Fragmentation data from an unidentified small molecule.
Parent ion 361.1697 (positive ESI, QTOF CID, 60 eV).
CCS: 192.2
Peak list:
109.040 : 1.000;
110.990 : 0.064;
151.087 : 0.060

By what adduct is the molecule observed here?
[M+H]+
Composition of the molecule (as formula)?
C18H24N4O2S
SMILES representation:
C1CC(NC(=O)c2ccsc2)CCN1C(=O)c1cc(C)n(C(C)C)n1
